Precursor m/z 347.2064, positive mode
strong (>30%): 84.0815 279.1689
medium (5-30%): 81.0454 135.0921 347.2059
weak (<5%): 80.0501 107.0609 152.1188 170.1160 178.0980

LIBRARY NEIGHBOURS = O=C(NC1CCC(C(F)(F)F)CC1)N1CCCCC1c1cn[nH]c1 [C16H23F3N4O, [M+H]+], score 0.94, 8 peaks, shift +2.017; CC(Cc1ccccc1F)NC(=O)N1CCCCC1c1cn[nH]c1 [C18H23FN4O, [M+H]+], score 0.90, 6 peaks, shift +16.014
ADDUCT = [M+H]+
FORMULA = C16H25F3N4O
PRECURSOR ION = C16H26F3N4O+
FRAGMENTS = 279.1689 C13H22F3N2O+, 135.0921 C8H11N2+, 84.0815 C5H10N+
RDBE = 5
GROUPS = urea; piperidine; pyrazole; trifluoromethyl
SMILES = CC(C)(C)CC(NC(=O)N1CCCCC1c1cn[nH]c1)C(F)(F)F
NAME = 2-(1H-pyrazol-4-yl)-N-(1,1,1-trifluoro-4,4-dimethylpentan-2-yl)piperidine-1-carboxamide
INSTRUMENT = Bruker timsTOF Pro 2
COLLISION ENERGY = 20/40/60 eV combined
CCS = 178.9
